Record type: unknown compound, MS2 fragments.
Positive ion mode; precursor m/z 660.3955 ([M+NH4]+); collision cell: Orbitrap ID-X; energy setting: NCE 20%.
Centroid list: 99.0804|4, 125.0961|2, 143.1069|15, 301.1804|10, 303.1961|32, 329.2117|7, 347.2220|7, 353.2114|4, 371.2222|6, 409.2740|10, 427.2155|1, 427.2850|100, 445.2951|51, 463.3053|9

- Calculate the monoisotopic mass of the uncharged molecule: 642.3615
- Calculated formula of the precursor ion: C33H58NO12+
- Fragment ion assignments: 463.3053 C27H43O6+; 445.2951 C27H41O5+; 427.2850 C27H39O4+; 409.2740 C27H37O3+; 329.2117 C21H29O3+; 303.1961 C19H27O3+; 301.1804 C19H25O3+; 143.1069 C8H15O2+
- What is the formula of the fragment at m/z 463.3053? C27H43O6+
- Neutral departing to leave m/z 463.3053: C6H15NO6
- Which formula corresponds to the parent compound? C33H54O12
- Equivalents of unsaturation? 7
- Which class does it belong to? Bile acids, alcohols and derivatives
- npclassifier: Terpenoids > Steroids
- Does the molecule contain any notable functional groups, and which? ketone, alcohol, glycoside, steroid-type tetracycle
- Elucidated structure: CC(C)(CCC(O)C(C)(O)C1CCC2(O)C3=CC(=O)C4CC(O)C(O)CC4(C)C3CCC12C)OC1OC(CO)C(O)C(O)C1O
